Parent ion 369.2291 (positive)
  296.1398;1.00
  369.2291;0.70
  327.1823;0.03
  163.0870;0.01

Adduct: [M+H]+
Neutral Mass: 368.2212
Formula: C21H28N4O2
Fragments: 296.1398 C17H18N3O2+
Rdbe: 10
Smiles: Cc1ncc(C(=O)Nc2ccc(C)c(C(=O)N(C)C(C)C)c2)c(C(C)C)n1
Instrument: Bruker timsTOF Pro 2
Collision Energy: 20 eV
Ccs: 187.2
